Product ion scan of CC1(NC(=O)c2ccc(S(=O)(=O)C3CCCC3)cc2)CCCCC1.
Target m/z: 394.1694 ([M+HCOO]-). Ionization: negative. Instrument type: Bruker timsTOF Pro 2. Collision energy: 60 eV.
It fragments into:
# S (> 30 %)
139.994 [C6H4O2S-]
# M (5–30 %)
63.963 [O2S-] 63.964 [O2S-] 76.032 [C6H4-] 133.031 133.035 209.060 209.069
